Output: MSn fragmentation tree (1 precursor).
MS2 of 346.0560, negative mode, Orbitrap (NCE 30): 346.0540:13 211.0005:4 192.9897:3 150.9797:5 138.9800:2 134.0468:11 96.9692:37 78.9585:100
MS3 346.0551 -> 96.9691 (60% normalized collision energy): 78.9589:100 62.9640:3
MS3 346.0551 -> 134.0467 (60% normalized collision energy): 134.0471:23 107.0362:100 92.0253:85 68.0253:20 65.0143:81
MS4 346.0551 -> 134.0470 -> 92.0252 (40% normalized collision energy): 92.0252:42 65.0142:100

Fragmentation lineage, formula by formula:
C10H13N5O7P- -(C10H11N5O3)-> H2O4P-
C10H13N5O7P- -(C5H9O7P)-> C5H4N5- -(CH2N2)-> C4H2N3-
- In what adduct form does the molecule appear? [M-H]-
- Formula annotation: C10H14N5O7P
- Where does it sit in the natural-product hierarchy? Carbohydrates / Nucleosides / Purine nucleos(t)ides
- SMILES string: Nc1ncnc2c1ncn2C1OC(COP(=O)(O)O)C(O)C1O
- Structure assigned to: 5'-adenylic acid
- It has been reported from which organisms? Homo sapiens, Caenorhabditis elegans, Phaseolus vulgaris and 1 more
